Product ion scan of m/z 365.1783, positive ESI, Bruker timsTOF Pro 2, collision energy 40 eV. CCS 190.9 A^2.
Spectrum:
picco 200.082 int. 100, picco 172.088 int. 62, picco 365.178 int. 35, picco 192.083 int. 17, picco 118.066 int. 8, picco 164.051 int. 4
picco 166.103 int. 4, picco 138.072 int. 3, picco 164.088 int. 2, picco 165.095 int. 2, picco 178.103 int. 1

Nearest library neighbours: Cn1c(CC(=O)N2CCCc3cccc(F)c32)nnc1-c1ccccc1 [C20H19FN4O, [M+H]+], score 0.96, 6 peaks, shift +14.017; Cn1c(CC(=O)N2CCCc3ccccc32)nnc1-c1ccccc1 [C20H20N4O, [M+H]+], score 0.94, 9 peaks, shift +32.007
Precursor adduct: [M+H]+
Monoisotopic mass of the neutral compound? 364.1699
Empirical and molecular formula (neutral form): C21H21FN4O
Annotation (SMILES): Cc1ccc(F)c2c1N(C(=O)Cc1nnc(-c3ccccc3)n1C)CCC2
Which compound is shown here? 1-(5-fluoro-8-methyl-1,2,3,4-tetrahydroquinolin-1-yl)-2-(4-methyl-5-phenyl-4H-1,2,4-triazol-3-yl)ethan-1-one
